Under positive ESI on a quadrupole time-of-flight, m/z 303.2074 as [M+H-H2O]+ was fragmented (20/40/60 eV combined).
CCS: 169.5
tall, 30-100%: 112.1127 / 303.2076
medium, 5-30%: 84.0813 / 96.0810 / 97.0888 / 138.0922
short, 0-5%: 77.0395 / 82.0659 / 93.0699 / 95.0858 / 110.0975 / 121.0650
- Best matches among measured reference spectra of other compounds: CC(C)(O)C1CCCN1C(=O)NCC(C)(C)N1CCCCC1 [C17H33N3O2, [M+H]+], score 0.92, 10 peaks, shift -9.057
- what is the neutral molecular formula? C18H28N2O3
- Assign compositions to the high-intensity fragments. 138.0922 C8H12NO+, 112.1127 C7H14N+, 84.0813 C5H10N+
- Fingerprint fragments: 77.0395 = phenyl
- What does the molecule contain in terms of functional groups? alcohol, urea, benzene ring, pyrrolidine
- Suggested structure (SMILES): CCOc1cccc(CCNC(=O)N2CCCC2C(C)(C)O)c1
- Name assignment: N-[2-(3-ethoxyphenyl)ethyl]-2-(2-hydroxypropan-2-yl)pyrrolidine-1-carboxamide
